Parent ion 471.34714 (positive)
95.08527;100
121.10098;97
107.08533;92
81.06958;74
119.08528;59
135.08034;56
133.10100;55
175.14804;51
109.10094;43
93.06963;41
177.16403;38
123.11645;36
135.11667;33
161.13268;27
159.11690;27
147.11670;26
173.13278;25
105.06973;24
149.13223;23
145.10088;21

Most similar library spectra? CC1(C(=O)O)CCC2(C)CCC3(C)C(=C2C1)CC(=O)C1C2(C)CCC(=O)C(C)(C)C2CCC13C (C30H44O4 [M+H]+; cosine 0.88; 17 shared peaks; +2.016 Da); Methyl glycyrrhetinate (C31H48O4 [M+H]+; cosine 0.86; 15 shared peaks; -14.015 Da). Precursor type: [M+H]+. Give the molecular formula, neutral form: C30H46O4. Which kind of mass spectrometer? Orbitrap ID-X. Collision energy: 60% (normalized).
